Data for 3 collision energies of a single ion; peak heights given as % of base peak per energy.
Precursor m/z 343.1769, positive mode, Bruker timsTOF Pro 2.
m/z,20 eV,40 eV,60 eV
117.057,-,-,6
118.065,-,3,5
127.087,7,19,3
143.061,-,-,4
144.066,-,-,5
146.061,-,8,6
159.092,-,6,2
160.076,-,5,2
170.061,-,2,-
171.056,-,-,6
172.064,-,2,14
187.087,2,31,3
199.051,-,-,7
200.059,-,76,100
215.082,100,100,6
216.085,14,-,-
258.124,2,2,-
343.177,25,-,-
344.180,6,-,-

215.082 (C12H11N2O2+) is most intense at low collision energy but is overtaken by 200.059 (C11H8N2O2+) at high collision energy.
ADDUCT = [M+H]+
FRAGMENTS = 215.082 C12H11N2O2+; 200.059 C11H8N2O2+; 187.087 C11H11N2O+; 172.064 C10H8N2O+; 127.087 C6H11N2O+
FORMULA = C18H22N4O3
SMILES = COc1ccccc1-c1nn(C)cc1C(=O)N1CCN(C)C(=O)C1C
